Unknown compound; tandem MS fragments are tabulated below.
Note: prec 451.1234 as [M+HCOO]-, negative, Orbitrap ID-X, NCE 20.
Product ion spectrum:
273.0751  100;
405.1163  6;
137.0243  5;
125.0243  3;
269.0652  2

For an [M+HCOO]- ion, the uncharged species has mass 451.1234 - 44.9982 = 406.1252 Da.
90 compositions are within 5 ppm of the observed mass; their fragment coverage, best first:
C19H17F3N4O3 -0.2 ppm, 100%
C16H22Cl2F2N6 +0.2 ppm, 100%
C17H14N10O3 +0.4 ppm, 100%
C21H23FO5S +0.4 ppm, 100%
C20H22O9 -2.9 ppm, 100%
Result: C20H22O9 (-2.9 ppm, RDBE 10). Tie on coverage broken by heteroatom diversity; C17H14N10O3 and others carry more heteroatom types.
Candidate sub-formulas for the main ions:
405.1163 C20H21O9-, loss of formic acid from the adduct (CH2O2)
273.0751 C15H13O5-, loss of C6H10O6
137.0243 C7H5O3-, loss of C14H18O8
Match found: C20H22O9 / OCC1OC(Oc2cc(O)c3c(c2)OC(c2ccc(O)cc2)C(O)C3)C(O)C1O
Which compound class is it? Flavonoid glycosides
